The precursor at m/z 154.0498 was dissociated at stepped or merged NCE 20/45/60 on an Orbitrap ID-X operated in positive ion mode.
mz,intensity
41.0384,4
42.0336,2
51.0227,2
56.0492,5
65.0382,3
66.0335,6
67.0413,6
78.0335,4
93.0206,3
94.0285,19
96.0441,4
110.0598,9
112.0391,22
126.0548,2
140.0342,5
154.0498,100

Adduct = [M+H]+
Neutral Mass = 153.0426
Precursor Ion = C7H8NO3+
Fragments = 140.0342 C6H6NO3+; 112.0391 C5H6NO2+; 110.0598 C6H8NO+; 96.0441 C5H6NO+; 94.0285 C5H4NO+; 78.0335 C5H4N+; 67.0413 C4H5N+; 66.0335 C4H4N+
Neutral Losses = CO2 (carbon dioxide) to 110.0598
Formula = C7H7NO3
Rdbe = 5
Groups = carboxylic acid; pyridine
Smiles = OC(=O)c1cccc(=O)n1C
Name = 1-Methyl-6-oxo-1,6-dihydropyridine-2-carboxylic acid
